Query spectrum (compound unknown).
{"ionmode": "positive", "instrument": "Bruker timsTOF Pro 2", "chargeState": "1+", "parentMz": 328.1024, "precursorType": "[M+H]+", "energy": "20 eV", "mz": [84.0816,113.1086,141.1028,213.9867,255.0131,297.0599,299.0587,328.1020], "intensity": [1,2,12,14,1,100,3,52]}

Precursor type [M+H]+; M(neutral) = 328.1024 - 1.0073 = 327.0951 Da.
Allowing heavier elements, C14H22BrN3O fits at +1.5 ppm (RDBE 5).
Assigned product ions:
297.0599 C13H18BrN2O+, loss of methylamine (CH5N)
213.9867 C8H9BrNO+, loss of C6H14N2
141.1028 C7H13N2O+, loss of C7H10BrN
Which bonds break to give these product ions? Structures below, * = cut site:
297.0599 *CC1CCCN1C(=O)c1cc(Br)cn1C(C)C
213.9867 *C(=O)c1cc(Br)cn1C(C)C
141.1028 *C(=O)N1CCCC1CNC
This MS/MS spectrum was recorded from CNCC1CCCN1C(=O)c1cc(Br)cn1C(C)C, which has the formula C14H22BrN3O.
